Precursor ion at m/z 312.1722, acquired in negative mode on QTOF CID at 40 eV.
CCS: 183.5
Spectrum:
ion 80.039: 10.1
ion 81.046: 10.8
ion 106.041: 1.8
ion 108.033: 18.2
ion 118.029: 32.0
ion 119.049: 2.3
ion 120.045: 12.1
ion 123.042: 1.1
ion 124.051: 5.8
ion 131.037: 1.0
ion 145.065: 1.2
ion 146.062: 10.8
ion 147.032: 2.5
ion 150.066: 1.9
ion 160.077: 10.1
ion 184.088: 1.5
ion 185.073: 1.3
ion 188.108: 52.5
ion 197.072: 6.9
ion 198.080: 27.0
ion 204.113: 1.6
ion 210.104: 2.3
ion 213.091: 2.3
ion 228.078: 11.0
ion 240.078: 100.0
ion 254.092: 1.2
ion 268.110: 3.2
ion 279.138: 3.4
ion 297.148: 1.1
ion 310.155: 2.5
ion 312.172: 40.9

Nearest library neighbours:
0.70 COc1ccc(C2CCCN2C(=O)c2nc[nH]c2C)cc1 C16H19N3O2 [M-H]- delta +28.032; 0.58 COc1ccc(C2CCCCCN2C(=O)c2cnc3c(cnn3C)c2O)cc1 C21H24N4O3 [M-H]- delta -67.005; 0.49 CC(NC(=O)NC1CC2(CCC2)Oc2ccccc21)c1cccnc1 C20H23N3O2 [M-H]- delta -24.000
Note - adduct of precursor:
[M-H]-
Mass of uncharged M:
313.1790
Possible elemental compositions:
C18H23N3O2 (+1.4 ppm), C15H24FN3O3 (-2.2 ppm), C8H21F2N9O2 (+2.7 ppm), C14H29ClFNO3 (-8.1 ppm), C11H28N3O5P (+9.0 ppm); 25 CHNOPSFCl formulas within 10 ppm
Composition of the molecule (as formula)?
C18H23N3O2
Groups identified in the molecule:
amide; methoxy; benzene ring; imidazole
Molecular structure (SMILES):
C1CCCC(c2ccc(OC)cc2)N(C(=O)c2c[nH]c(C)n2)C1
